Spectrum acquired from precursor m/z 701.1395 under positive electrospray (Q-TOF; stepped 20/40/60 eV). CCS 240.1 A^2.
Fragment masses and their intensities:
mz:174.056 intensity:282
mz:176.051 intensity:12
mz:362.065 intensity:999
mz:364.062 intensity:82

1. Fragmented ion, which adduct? [2M+Na]+
2. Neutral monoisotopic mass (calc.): 339.0752
3. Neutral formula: C13H16F3NO4S
4. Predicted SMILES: CCS(=O)(=O)CCN(C)C(=O)c1ccc(C(F)(F)F)cc1O
